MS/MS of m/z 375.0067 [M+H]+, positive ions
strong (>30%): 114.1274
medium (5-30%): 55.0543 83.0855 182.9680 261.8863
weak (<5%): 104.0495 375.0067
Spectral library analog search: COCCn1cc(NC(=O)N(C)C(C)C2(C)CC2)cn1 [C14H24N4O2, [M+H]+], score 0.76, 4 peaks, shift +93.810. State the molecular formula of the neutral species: C14H20Br2N2. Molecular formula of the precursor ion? C14H21Br2N2+. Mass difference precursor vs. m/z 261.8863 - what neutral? C7H15N. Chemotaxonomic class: Benzenoids > Benzene and substituted derivatives > Phenylmethylamines. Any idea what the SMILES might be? CN(Cc1cc(Br)cc(Br)c1N)C1CCCCC1. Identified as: bromhexine. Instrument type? Orbitrap ID-X. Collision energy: NCE 20/30/60 merged.
